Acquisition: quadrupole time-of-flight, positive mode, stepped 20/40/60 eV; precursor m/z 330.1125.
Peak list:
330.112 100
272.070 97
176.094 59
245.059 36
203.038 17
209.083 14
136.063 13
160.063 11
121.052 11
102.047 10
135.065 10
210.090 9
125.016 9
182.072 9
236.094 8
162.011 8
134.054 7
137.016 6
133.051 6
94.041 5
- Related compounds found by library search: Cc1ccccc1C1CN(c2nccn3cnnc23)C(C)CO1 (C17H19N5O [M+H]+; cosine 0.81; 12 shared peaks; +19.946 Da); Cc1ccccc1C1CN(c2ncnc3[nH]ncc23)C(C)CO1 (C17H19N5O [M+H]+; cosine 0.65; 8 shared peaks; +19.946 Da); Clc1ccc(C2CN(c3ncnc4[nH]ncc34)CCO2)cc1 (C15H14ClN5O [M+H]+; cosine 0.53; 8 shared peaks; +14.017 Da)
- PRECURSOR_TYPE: [M+H]+
- Which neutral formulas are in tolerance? C14H21ClN3O2P (-2.3 ppm), C16H16ClN5O (+2.7 ppm), C11H24NO6PS (-3.0 ppm), C19H14F3NO (+7.5 ppm), C16H21F2NS2 (-9.5 ppm); 62 CHNOPSFCl formulas within 10 ppm
- What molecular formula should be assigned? C16H16ClN5O
- Which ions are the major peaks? 272.070 C13H11ClN5+, 176.094 C8H10N5+, 160.063 C7H6N5+, 136.063 C5H6N5+, 121.052 C5H5N4+
- Anyone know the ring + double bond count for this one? 11
- Groups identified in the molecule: benzene ring; morpholine; aryl chloride
- SMILES: CC1COC(c2cccc(Cl)c2)CN1c1nccn2cnnc12
- Molecule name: 2-(3-chlorophenyl)-5-methyl-4-{[1,2,4]triazolo[4,3-a]pyrazin-8-yl}morpholine
